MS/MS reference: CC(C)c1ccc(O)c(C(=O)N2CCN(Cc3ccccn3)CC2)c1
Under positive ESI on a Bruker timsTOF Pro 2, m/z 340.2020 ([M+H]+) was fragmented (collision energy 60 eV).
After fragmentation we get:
Mass: 70.0652, 79.0545, 84.0684, 91.0542, 92.0497, 99.0919, 107.0494, 115.0548, 120.0575, 135.0922, 163.0762, 178.1341
Height: 24, 18, 24, 42, 60, 100, 29, 16, 16, 60, 98, 37
annotation: C4H8N+, C6H7+, C4H8N2+, C7H7+, C6H6N+, C5H11N2+, -, C9H7+, -, C8H11N2+, C10H11O2+, C10H16N3+
